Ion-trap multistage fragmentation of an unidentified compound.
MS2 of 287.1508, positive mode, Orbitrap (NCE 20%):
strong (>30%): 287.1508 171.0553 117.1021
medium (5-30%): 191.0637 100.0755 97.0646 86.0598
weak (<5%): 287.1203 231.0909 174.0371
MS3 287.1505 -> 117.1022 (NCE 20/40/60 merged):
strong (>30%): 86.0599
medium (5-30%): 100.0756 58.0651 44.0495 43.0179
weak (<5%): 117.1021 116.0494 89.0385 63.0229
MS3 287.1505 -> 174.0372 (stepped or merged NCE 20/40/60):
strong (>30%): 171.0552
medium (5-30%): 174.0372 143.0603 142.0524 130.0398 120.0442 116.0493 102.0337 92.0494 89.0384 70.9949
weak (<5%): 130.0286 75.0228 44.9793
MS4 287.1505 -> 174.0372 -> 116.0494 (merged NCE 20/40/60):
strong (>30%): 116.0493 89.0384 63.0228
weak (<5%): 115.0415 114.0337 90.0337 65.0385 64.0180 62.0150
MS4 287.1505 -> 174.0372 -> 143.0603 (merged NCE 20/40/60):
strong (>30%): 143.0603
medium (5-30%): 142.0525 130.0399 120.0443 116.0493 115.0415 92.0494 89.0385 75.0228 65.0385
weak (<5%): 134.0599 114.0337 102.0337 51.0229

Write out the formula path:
C15H19N4O2+ -(C10H6N2O)-> C5H13N2O+
{"adduct": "[M+H]+", "formula": "C15H18N4O2", "smiles": "CC(=O)NCCN(C)C(=O)c1ccccc1-c1ncc[nH]1"}
